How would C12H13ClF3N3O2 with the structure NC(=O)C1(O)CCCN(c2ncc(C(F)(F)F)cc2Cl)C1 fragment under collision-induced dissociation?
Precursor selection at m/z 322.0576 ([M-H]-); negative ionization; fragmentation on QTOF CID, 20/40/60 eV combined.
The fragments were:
+++ (30-100%): 194.9940 [C6H3ClF3N2-] 209.0097 [C7H5ClF3N2-] 286.0817 [C12H11F3N3O2-]
++ (5-30%): 159.0169 [C6H2F3N2-] 186.0286 225.0617 268.0707 [C12H9F3N3O-] 304.0498 [C12H10ClF3N3O-] 322.0578 [C12H12ClF3N3O2-]
+ (0-5%): 111.9999 139.0115 [C6HF2N2-] 165.0452 174.9873 [C6H2ClF2N2-] 185.0502 189.0045 212.0438 [C9H5F3N3-] 277.0360 [C11H9ClF3N2O-] 279.0531 [C11H11ClF3N2O-]
CCS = 167.1
